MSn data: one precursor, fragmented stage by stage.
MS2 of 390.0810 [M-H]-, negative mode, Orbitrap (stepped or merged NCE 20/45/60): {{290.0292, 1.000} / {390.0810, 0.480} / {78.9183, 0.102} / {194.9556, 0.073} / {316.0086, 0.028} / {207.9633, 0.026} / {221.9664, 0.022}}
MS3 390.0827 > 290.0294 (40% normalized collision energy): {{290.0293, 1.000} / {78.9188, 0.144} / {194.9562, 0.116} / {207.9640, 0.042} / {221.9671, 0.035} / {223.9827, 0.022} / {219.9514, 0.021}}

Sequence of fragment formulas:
C18H21BrN3O2- -(C5H8O2)-> C13H13BrN3-
{"formula": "C18H22BrN3O2", "smiles": "CC(C)(C)OC(=O)N1C2CCC(C2)C1c1nc2ccc(Br)cc2[nH]1"}
